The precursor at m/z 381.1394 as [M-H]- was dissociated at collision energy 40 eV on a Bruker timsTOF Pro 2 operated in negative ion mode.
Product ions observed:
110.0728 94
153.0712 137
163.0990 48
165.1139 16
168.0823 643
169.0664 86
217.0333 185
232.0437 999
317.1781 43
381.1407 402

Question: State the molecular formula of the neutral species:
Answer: C20H22N4O2S
Question: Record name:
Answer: N-{2-ethyl-5H,6H,7H,8H-[1,2,4]triazolo[1,5-a]pyridin-6-yl}-[1,1'-biphenyl]-4-sulfonamide
Question: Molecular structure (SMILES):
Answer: CCc1nc2n(n1)CC(NS(=O)(=O)c1ccc(-c3ccccc3)cc1)CC2
